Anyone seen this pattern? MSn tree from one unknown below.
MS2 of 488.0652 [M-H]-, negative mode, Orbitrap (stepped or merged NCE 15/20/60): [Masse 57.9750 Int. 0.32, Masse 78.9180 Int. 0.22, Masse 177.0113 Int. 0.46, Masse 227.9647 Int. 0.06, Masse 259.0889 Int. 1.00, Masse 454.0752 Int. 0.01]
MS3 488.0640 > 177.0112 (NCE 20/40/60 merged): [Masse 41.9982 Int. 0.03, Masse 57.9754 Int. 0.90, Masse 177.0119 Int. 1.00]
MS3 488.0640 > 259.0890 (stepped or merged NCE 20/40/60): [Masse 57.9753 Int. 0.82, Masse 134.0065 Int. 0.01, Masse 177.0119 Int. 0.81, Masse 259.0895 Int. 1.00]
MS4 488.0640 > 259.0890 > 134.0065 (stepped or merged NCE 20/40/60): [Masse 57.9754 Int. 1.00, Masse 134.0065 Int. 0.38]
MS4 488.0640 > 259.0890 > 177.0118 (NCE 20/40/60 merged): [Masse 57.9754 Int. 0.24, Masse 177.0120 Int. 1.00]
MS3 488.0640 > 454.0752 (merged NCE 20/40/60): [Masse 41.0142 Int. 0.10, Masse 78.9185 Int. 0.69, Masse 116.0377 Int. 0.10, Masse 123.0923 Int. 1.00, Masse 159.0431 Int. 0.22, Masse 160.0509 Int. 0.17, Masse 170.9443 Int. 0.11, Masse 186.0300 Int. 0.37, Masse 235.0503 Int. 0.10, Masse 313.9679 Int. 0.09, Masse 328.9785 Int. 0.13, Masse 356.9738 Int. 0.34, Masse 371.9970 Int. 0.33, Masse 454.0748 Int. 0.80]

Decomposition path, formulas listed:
C22H23BrN3O3S- -(H2S)-> C22H21BrN3O3-
Q: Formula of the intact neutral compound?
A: C22H24BrN3O3S
Q: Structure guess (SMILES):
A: COc1ccc(C(=O)NC(=S)Nc2ccccc2C(=O)NC2CCCCC2)cc1Br
